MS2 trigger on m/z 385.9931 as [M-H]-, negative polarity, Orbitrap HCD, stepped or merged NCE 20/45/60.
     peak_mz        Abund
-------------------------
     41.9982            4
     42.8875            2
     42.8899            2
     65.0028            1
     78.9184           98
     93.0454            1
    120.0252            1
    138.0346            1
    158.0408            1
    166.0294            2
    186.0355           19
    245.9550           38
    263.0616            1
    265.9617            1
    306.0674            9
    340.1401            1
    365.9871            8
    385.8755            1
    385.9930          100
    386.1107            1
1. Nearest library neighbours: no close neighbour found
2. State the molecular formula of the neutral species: C17H11BrFN3O2
3. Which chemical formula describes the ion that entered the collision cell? C17H10BrFN3O2-
4. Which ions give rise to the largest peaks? 365.9871 C17H9BrN3O2-; 306.0674 C17H9FN3O2-; 245.9550 C11H5BrNO-; 186.0355 C11H5FNO-; 78.9184 Br-
5. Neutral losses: FH (hydrogen fluoride) to 365.9871, BrH (hydrogen bromide) to 306.0674
6. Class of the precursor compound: Organooxygen compounds / Carbonyl compounds
7. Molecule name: ERK5-IN-2
8. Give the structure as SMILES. O=C(Nc1cccnc1)c1cc(C(=O)c2c(F)cccc2Br)c[nH]1
